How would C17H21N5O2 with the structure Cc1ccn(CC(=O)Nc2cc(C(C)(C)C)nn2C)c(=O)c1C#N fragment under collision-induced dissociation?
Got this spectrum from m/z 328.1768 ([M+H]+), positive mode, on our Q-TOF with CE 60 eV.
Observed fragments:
90.034:0.12 92.050:0.22 98.072:1.00 110.072:0.41 117.045:0.64 119.061:0.94 138.103:0.17 139.111:0.14 147.056:0.54 150.103:0.12 154.135:0.20 166.135:0.15
